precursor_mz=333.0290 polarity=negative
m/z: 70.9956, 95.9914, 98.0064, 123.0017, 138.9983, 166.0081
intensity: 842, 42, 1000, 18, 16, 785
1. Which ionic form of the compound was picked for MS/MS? [M-H]-
2. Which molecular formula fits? C14H11FN4OS2
3. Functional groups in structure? amide, benzene ring, thiazole, aryl fluoride
4. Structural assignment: Cc1ncsc1C(=O)Nc1nnc(Cc2cccc(F)c2)s1
5. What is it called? N-{5-[(3-fluorophenyl)methyl]-1,3,4-thiadiazol-2-yl}-4-methyl-1,3-thiazole-5-carboxamide
6. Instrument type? Bruker timsTOF Pro 2
7. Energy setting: 60 eV
8. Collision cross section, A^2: 254.3
